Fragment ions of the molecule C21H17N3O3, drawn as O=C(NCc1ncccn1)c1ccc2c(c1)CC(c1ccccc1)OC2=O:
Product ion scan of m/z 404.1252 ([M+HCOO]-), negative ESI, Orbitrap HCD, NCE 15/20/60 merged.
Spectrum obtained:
44.998:100[CHO2-] 113.035:5 155.046:4 271.108:5 299.103:3 358.120:20[C21H16N3O3-]
